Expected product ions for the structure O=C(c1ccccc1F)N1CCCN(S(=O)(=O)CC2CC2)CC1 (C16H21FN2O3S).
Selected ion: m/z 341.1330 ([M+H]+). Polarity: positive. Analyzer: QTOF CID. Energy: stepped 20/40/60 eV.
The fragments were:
Mz = 75.023 | rel_int = 25 / Mz = 95.029 | rel_int = 139 / Mz = 99.092 | rel_int = 21 / Mz = 123.025 | rel_int = 999 / Mz = 152.051 | rel_int = 35 / Mz = 166.067 | rel_int = 25 / Mz = 180.083 | rel_int = 253 / Mz = 223.125 | rel_int = 924 / Mz = 251.065 | rel_int = 32 / Mz = 269.076 | rel_int = 31 / Mz = 277.172 | rel_int = 401 / Mz = 341.133 | rel_int = 250
